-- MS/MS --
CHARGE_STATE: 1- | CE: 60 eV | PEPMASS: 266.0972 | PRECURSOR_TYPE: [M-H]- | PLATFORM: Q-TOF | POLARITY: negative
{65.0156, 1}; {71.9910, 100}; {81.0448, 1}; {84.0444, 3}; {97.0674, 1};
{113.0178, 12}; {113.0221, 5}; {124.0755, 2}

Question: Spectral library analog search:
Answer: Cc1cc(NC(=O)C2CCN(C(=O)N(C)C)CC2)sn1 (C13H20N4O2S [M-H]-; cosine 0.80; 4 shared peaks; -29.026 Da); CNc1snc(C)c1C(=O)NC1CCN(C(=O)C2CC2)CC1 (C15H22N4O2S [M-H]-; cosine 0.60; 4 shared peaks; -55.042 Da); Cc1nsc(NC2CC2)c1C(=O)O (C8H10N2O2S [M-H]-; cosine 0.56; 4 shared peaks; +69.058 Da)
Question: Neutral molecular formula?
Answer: C12H17N3O2S
Question: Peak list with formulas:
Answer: 113.0178 C4H5N2S-, 84.0444 C4H6NO-
Question: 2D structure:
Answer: Cc1cc(NC(=O)CCCNC(=O)C2CC2)sn1
Question: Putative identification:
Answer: 4-(cyclopropylformamido)-N-(3-methyl-1,2-thiazol-5-yl)butanamide
